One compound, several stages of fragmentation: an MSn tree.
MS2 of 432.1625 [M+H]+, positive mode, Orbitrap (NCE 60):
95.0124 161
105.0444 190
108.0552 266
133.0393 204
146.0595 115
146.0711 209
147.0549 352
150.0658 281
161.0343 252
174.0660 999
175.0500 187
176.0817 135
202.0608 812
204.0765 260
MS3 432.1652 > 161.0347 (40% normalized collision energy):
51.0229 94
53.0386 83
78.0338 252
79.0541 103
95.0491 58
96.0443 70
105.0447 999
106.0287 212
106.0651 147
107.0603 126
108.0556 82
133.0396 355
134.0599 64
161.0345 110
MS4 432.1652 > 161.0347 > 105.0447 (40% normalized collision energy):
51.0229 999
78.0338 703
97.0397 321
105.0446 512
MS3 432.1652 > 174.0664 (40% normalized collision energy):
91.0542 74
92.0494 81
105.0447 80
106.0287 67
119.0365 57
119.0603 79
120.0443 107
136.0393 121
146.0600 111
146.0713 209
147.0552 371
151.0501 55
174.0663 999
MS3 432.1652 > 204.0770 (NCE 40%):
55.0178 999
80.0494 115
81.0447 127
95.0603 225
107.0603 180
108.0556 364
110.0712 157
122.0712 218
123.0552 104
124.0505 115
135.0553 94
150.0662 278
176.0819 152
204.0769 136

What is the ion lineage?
C21H21F3N5O2+ -(C13H16F3N3)-> C8H5N2O2+ -(C2O2)-> C6H5N2+
C21H21F3N5O2+ -(C12H13F3N2O)-> C9H8N3O+
C21H21F3N5O2+ -(C11H11F3N2)-> C10H10N3O2+
FORMULA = C21H20F3N5O2
SMILES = Cn1cc(-n2cc(C(=O)N3CCN(c4cccc(C(F)(F)F)c4)CC3)ccc2=O)cn1
